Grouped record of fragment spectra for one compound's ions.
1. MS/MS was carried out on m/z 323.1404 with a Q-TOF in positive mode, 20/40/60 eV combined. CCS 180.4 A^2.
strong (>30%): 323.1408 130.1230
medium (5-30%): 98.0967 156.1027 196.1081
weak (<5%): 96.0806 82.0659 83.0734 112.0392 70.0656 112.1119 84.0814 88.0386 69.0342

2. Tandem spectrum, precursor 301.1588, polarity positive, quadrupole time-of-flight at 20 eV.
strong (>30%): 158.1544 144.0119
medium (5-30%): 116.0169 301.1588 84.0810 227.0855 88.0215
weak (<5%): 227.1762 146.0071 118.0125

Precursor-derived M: 300.1512 from 323.1404 as [M+Na]+; 300.1515 from 301.1588 as [M+H]+.
Q: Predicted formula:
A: C14H24N2O3S
Q: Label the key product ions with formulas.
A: from the [M+H]+ precursor, 227.0855 C10H15N2O2S+, 158.1544 C9H20NO+, 144.0119 C5H6NO2S+, 116.0169 C4H6NOS+, 84.0810 C5H10N+
Q: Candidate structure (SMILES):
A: CC(C)COC1CCN(C(=O)CN2CSCC2=O)CC1
Q: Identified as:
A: 3-{2-[4-(2-methylpropoxy)piperidin-1-yl]-2-oxoethyl}-1,3-thiazolidin-4-one
